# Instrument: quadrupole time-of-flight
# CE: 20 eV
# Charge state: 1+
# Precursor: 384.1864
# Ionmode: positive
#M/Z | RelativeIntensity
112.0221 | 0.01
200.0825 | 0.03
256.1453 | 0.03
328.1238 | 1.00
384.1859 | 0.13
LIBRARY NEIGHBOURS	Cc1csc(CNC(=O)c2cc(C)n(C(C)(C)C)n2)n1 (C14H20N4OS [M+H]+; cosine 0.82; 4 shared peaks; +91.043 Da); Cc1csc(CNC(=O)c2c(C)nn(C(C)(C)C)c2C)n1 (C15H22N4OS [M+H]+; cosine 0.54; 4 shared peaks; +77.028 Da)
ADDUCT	[M+H]+
FORMULA	C20H25N5OS
SMILES	Cc1csc(CNC(=O)c2cc(C3CC3)nc3c2c(C)nn3C(C)(C)C)n1
